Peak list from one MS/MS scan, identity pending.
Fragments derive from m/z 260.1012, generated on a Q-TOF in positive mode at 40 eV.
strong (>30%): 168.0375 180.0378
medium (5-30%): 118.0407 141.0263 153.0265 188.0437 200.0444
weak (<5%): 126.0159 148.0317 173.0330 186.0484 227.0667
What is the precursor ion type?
[M+H]+
Loss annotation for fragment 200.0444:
C3H8O
Formula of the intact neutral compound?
C11H12F3N3O
Compound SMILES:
CCC(CO)Nc1nc(C(F)(F)F)ccc1C#N
Give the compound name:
2-[(1-hydroxybutan-2-yl)amino]-6-(trifluoromethyl)pyridine-3-carbonitrile
